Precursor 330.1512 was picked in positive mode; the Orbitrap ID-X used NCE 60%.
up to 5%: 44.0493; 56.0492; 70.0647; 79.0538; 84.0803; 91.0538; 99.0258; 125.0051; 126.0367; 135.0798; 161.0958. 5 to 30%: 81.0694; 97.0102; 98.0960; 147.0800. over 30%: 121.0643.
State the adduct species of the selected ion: [M+H]+
So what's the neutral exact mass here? 329.1449
State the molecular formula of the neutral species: C19H23NO2S
Annotated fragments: 121.0643 C8H9O+, 97.0102 C5H5S+, 81.0694 C6H9+
Diagnostic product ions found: 91.0538 = benzyl/tropylium
What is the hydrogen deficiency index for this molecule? 9
Deduced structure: c1cc(OC)ccc1C1CCCCN(C(=O)Cc2ccsc2)C1
